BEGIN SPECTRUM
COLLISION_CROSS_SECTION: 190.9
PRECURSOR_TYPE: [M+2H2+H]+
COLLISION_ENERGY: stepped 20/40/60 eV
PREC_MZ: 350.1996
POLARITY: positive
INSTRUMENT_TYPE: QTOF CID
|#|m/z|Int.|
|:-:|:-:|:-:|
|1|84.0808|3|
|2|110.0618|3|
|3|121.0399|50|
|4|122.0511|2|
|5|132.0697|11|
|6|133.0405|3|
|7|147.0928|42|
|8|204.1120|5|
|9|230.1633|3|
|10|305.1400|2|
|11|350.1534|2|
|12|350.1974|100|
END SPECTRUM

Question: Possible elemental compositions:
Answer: C17H23N5OS (-3.8 ppm), C14H24ClF4N3 (+4.4 ppm), C14H30ClFNO3P (-7.4 ppm), C22H20FN3 (-9.0 ppm), C10H25FN5O5P (+9.5 ppm); 49 CHNOPSFCl formulas within 10 ppm
Question: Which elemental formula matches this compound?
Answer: C17H23N5OS
Question: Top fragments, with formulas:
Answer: 204.1120 C11H14N3O+; 121.0399 C6H5N2O+; 84.0808 C5H10N+
Question: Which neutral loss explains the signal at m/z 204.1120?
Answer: C6H14N2S
Question: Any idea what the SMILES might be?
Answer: n1csc(CN(C)CC2CCN(C(=O)Nc3cccnc3)C2)c1C
Question: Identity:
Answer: 3-({methyl[(4-methyl-1,3-thiazol-5-yl)methyl]amino}methyl)-N-(pyridin-3-yl)pyrrolidine-1-carboxamide
